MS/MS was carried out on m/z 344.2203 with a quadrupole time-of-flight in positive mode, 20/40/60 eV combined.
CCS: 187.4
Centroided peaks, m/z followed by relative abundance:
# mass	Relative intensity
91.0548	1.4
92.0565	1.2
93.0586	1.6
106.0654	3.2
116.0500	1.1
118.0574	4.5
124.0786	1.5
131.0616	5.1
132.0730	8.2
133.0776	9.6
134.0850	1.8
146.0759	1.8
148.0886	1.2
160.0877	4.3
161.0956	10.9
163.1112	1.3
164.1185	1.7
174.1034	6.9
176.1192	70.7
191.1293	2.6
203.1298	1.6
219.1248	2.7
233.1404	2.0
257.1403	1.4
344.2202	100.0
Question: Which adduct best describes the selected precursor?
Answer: [M+H]+
Question: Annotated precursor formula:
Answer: C17H26N7O+
Question: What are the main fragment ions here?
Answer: 176.1192 C10H14N3+; 174.1034 C10H12N3+; 133.0776 C8H9N2+
Question: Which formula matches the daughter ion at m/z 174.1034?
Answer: C10H12N3+
Question: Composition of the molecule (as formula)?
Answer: C17H25N7O
Question: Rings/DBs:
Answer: 9
Question: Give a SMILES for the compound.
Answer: Cc1c(C(=O)N2CCCC2c2ccc(N(C)C)nn2)nnn1C(C)C
